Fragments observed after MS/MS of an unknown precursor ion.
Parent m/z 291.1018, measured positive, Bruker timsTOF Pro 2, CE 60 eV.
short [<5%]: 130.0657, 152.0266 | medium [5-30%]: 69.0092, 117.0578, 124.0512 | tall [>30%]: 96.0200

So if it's [M+H]+, the molecule itself is 291.1018 - 1.0073 = 290.0945 Da.
Elemental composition C14H15ClN4O (+3.7 ppm, RDBE 9), picked from 44 formulas within 10 ppm.
Fragment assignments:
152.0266 C8H7ClN+, loss of C6H9N3O
124.0512 C5H6N3O+, loss of C9H10ClN
117.0578 C8H7N+, loss of C6H9ClN3O
96.0200 C3H2N3O+, loss of C11H14ClN
Parts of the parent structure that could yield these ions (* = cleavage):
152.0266 *C1Cc2cc(Cl)ccc2N1*
124.0512 *C(=O)c1cnn(CC)n1
96.0200 *C(=O)c1cnn(*)n1
These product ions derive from CCn1ncc(C(=O)N2c3ccc(Cl)cc3CC2C)n1, molecular formula C14H15ClN4O.
